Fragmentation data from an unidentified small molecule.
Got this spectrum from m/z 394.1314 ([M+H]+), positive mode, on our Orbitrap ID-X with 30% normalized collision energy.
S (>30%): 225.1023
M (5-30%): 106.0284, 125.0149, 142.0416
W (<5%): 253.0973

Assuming [M+H]+, what neutral mass results? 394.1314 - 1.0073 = 393.1241 Da.
Elemental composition C22H20ClN3O2 (-0.7 ppm, RDBE 14), picked from 68 formulas within 5 ppm.
Fragments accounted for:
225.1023 C14H13N2O+, loss of C8H8ClNO
142.0416 C7H9ClN+, loss of C15H12N2O2
125.0149 C7H6Cl+, loss of C15H15N3O2; chlorobenzyl
106.0284 C6H4NO+, loss of C16H17ClN2O
Parts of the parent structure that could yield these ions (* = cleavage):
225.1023 *C(Cc1ccccc1)NC(=O)c1cccnc1
142.0416 *NCc1ccccc1Cl
125.0149 *Cc1ccccc1Cl
106.0284 *C(=O)c1cccnc1
Answer: C22H20ClN3O2, c1cccc(CC(NC(=O)c2cccnc2)C(=O)NCc2ccccc2Cl)c1
